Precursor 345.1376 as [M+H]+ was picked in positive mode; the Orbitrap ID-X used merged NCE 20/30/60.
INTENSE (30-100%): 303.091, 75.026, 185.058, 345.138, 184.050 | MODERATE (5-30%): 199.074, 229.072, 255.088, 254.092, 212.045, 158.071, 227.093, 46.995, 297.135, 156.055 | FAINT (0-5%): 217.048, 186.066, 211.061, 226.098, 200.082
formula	C17H20N4O2S
neutral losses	C3H6 (propene) to 303.091
smiles	CSCCNC(=O)c1cc(-c2ccco2)nc2c1cnn2C(C)C
